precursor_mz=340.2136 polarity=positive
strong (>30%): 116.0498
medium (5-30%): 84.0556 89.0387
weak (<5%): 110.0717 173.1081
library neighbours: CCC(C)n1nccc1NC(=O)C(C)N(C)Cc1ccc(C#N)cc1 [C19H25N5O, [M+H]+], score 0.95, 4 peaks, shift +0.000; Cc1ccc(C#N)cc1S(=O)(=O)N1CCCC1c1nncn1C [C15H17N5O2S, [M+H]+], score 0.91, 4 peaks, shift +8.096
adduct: [M+H]+
neutral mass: 339.2059
formula: C19H25N5O
fragments: 116.0498 C8H6N+, 89.0387 C7H5+, 84.0556 C3H6N3+
smiles: CCC(C)n1nccc1NC(=O)C(C)N(C)Cc1cccc(C#N)c1
instrument: Bruker timsTOF Pro 2
collision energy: 60 eV
ccs: 178.4
